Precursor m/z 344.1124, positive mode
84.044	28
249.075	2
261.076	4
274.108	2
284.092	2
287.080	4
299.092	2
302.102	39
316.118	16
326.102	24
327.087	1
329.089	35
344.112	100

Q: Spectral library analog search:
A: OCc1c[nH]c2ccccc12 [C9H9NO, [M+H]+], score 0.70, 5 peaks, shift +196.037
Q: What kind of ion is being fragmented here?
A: [M+H]+
Q: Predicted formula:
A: C18H17NO6
Q: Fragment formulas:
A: 329.089 C17H15NO6+; 326.102 C18H16NO5+; 316.118 C17H18NO5+; 302.102 C16H16NO5+; 287.080 C15H13NO5+; 261.076 C14H13O5+; 84.044 C4H6NO+
Q: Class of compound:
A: Benzenoids > Benzene and substituted derivatives
Q: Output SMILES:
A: CC(=O)c1c(O)c(C)c(O)c2c1OC1=CC(=O)C(=C(C)N)C(=O)C12C
Q: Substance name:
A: Usenamine A
Q: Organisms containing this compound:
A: Dolichousnea longissima
Q: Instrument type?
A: Orbitrap ID-X
Q: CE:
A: 20% (normalized)
